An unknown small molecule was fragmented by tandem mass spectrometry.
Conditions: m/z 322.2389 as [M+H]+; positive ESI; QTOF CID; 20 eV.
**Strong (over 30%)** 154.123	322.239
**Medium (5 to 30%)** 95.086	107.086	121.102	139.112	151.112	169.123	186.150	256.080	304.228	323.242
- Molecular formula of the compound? C19H31NO3
- Substructures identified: amide, alcohol
- SMILES: O=C(CC1CC2CCC1C2)NC(C1CC1)C1(CO)CCOCC1
